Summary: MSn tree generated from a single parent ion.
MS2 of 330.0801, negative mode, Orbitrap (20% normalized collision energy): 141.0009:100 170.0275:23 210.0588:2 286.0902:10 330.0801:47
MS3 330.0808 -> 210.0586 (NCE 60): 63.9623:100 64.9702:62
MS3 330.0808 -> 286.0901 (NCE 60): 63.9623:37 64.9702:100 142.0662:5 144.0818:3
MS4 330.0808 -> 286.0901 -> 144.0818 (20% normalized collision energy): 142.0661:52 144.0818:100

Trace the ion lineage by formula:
C17H16NO4S- -(C7H4O2)-> C10H12NO2S-
C17H16NO4S- -(CO2)-> C16H16NO2S- -(C6H6O2S)-> C10H10N-
1. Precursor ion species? [M-H]-
2. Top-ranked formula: C17H17NO4S
3. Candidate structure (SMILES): CN(C1CCc2ccccc21)S(=O)(=O)c1ccc(C(=O)O)cc1
